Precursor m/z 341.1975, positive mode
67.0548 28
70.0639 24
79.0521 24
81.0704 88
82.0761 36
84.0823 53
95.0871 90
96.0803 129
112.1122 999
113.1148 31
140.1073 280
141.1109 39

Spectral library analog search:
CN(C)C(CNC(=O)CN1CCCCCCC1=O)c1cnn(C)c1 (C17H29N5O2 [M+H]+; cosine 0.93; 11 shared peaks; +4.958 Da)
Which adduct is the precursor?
[M+H]+
Monoisotopic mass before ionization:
340.1899
Molecular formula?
C19H24N4O2
Major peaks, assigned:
140.1073 C8H14NO+, 112.1122 C7H14N+, 96.0803 C6H10N+
Inferred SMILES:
Cc1n[nH]c(-c2ccccc2)c1NC(=O)CN1CCCCCCC1=O
MS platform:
Bruker timsTOF Pro 2
Energy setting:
60 eV
Collision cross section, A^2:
177.9
